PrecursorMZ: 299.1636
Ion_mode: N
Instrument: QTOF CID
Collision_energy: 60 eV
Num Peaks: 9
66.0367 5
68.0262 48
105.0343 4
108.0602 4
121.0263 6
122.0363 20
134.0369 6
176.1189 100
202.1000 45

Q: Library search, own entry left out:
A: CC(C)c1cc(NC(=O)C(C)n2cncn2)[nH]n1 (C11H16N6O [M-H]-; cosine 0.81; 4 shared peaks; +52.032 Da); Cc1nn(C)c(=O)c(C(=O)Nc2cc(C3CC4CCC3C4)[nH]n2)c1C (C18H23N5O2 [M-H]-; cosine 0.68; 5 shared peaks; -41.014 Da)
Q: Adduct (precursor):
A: [M-H]-
Q: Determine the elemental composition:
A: C15H20N6O
Q: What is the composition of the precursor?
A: C15H19N6O-
Q: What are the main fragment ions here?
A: 202.1000 C11H12N3O-; 176.1189 C10H14N3-; 68.0262 C2H2N3-
Q: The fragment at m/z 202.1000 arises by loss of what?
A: C4H7N3
Q: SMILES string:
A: n1cnn(C(C)C(=O)Nc2cc(C3CC4CCC3C4)[nH]n2)c1
